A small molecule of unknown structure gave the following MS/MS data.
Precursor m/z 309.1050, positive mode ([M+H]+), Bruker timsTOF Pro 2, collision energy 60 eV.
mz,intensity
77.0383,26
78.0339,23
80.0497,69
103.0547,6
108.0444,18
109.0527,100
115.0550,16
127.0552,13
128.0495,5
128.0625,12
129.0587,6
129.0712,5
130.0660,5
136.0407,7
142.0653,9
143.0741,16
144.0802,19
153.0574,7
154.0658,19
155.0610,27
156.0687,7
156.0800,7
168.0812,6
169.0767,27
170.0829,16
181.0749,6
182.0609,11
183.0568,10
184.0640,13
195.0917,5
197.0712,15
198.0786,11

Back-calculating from [M+H]+, 309.1050 - 1.0073 yields a neutral mass of 308.0977 Da.
Elemental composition C15H14F2N2O3 (+1.5 ppm, RDBE 9), picked from 54 formulas within 10 ppm.
Identify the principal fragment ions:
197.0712 C12H9N2O+, loss of C3H6F2O2
154.0658 C8H9FNO+, loss of C7H6FNO2
109.0527 C6H7NO+, loss of C9H8F2NO2
108.0444 C6H6NO+, loss of C9H9F2NO2
80.0497 C5H6N+, loss of C10H9F2NO3
78.0339 C5H4N+, loss of C10H11F2NO3
77.0383 C6H5+, loss of C9H10F2N2O3; phenyl
Each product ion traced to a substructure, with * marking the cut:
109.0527 *c1ccn(C)c(=O)c1
108.0444 *c1ccn(C)c(=O)c1
With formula C15H14F2N2O3, the structure that explains the spectrum is Cc1ccc(NC(=O)c2ccn(C)c(=O)c2)cc1OC(F)F.
